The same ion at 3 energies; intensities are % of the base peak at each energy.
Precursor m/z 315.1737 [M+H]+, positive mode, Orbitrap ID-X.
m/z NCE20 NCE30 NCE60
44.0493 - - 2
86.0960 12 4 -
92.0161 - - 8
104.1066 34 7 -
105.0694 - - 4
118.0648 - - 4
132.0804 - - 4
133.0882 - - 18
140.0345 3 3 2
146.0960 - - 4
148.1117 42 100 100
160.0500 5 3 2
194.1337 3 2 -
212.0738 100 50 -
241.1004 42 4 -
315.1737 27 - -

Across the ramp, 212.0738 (C10H14NO2S+) is the base peak at the low end and 148.1117 (C10H14N+) at the high end.
1. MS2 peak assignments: 241.1004 C11H17N2O2S+, 212.0738 C10H14NO2S+, 148.1117 C10H14N+, 133.0882 C9H11N+, 104.1066 C5H14NO+, 86.0960 C5H12N+
2. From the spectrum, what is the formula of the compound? C15H26N2O3S
3. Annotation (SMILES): CC(NCCC(C)(C)O)c1ccc(S(=O)(=O)N(C)C)cc1
